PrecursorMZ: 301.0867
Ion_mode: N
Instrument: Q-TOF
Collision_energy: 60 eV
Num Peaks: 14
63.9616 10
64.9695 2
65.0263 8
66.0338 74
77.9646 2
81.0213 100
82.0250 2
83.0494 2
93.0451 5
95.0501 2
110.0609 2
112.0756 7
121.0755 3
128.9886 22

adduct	[M-H]-
neutral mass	302.0936
precursor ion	C12H17N2O5S-
fragments	128.9886 C4H3NO2S-; 112.0756 C6H10NO-; 66.0338 C4H4N-; 63.9616 O2S-
formula	C12H18N2O5S
rdbe	5
groups	carboxylic acid, methoxy, sulfonamide
smiles	COCCC1(CNS(=O)(=O)c2c[nH]c(C(=O)O)c2)CC1
